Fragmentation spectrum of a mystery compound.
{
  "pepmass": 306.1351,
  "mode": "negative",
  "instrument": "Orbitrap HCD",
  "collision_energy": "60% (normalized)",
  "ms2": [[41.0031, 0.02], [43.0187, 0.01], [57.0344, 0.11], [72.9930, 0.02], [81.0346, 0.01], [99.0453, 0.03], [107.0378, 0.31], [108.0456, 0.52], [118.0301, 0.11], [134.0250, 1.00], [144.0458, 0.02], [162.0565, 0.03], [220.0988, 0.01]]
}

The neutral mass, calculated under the [M-H]- assumption, is 306.1351 + 1.0073 = 307.1424 Da.
Mass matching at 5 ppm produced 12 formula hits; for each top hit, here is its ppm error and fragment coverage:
C9H21N7O3S -0.9 ppm, 47%
C16H21NO5 +1.3 ppm, 100%
C13H22FNO6 -2.4 ppm, 47%
C17H17N5O -3.0 ppm, 51%
C11H22ClN5O3 +4.1 ppm, 47%
In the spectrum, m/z 134.0250 is attributed to C7H4NO2- from C16H21NO5, which C17H17N5O cannot reproduce.
Taking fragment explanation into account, C16H21NO5 ranks highest (+1.3 ppm; RDBE 7).
Diagnostic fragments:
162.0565 C9H8NO2-, loss of C7H12O3
134.0250 C7H4NO2-, loss of C9H16O3
118.0301 C7H4NO-, loss of C9H16O4
108.0456 C6H6NO-, loss of C10H14O4
107.0378 C6H5NO-, loss of C10H15O4
57.0344 C3H5O-, loss of C13H15NO4
Suggested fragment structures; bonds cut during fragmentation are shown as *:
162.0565 *CCOc1ccccc1NC(*)=O
134.0250 *Oc1ccccc1NC(*)=O
118.0301 *C(=O)Nc1ccccc1*
108.0456 *Nc1ccccc1O*
The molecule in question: rac-(2R,3R,5R)-3-methyl-5-[(2-propoxyphenyl)carbamoyl]oxolane-2-carboxylic acid (C16H21NO5), SMILES CCCOc1ccccc1NC(=O)C1CC(C)C(C(=O)O)O1.
